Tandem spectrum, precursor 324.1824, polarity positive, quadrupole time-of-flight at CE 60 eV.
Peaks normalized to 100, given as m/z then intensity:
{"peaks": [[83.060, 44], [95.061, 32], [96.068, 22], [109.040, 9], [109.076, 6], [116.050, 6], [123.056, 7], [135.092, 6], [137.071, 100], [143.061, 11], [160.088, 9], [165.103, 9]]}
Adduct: [M+H]+
Formula: C18H21N5O
Smiles: Cc1cccc2c(NC3CCCOC3c3nccn3C)ncnc12
